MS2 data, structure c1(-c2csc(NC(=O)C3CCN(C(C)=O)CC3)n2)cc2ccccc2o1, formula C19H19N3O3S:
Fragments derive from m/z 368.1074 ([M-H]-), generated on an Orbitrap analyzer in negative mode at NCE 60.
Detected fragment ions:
dominant, 30-100%: 194.0927; 214.0199 [C11H6N2OS-]; 152.0823; 215.0277 [C11H7N2OS-] | intermediate, 5-30%: 57.9751; 71.9908; 173.0058; 70.9829 | minor, 0-5%: 182.0476; 41.0140; 181.0401
